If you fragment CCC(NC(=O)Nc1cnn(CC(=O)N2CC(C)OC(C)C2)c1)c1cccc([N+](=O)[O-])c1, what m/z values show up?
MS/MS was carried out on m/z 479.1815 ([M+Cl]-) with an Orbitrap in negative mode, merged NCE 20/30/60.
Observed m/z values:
128.9591 (0.21)
160.0396 (0.29)
175.0633 (0.29)
205.0610 (1.00)
237.1348 (0.15)
339.0668 (0.25)
443.2044 (0.46)
479.1815 (0.41)
